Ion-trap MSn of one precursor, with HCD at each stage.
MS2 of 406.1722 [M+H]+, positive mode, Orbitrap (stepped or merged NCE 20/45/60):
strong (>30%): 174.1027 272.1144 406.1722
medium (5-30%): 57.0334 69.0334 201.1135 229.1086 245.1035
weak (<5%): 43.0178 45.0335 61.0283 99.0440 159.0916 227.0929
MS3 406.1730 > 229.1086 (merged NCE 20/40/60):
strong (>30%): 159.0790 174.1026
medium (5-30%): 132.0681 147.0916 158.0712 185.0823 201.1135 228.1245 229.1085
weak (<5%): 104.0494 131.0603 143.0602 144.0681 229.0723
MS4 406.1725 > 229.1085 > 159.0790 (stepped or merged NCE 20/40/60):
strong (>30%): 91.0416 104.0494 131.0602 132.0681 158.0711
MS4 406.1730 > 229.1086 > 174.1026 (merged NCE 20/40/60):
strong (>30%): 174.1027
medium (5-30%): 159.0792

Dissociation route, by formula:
C18H24N5O6+ -(C6H11NO5)-> C12H13N4O+ -(C2HNO)-> C10H12N3+
{"formula": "C18H23N5O6", "np_class": "Alkaloids; Pseudoalkaloids", "smiles": "Cc1cc2nc3c(=O)[nH]c(=O)nc-3n(CC(O)C(O)C(O)CO)c2cc1N(C)C", "name": "Roseoflavin", "main_family": "Streptomycetaceae"}
